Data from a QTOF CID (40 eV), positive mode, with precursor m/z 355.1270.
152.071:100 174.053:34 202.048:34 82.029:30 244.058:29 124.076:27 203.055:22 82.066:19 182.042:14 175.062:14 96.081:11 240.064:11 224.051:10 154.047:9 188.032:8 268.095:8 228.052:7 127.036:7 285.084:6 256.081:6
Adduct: [M+H]+
Formula: C17H17F3N2O3
Smiles: Cc1noc(C(C)C)c1C(=O)N1CCOc2c1cccc2C(F)(F)F
